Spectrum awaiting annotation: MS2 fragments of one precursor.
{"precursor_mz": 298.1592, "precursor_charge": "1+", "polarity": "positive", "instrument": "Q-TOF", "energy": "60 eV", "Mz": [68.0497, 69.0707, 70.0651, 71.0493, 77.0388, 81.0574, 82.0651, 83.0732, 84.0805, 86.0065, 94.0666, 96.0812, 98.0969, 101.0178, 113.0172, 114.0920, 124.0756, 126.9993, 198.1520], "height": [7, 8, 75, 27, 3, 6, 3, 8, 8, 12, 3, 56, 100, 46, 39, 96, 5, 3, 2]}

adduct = [M+H]+
formula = C14H23N3O2S
smiles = C(C(=O)Nc1nccs1)N1CCC(OCC(C)C)CC1
